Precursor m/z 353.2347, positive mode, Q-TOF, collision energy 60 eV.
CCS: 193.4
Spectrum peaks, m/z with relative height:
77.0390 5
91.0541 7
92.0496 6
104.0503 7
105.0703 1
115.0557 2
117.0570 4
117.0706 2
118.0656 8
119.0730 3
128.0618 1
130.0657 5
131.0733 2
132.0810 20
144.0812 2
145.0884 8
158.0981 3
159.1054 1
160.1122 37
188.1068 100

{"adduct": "[M+H]+", "neutral_mass": "352.2263", "precursor_ion": "C21H29N4O+", "fragments": "188.1068 C12H14NO+, 160.1122 C11H14N+, 132.0810 C9H10N+", "diagnostic_ions": "77.0390 = phenyl", "formula": "C21H28N4O", "rdbe": "10", "groups": "amide, aniline nitrogen, benzene ring, piperidine, pyrazole", "smiles": "Cc1cc(C2CCCN(C(=O)c3ccc(N4CCCCC4)cc3)C2)[nH]n1"}
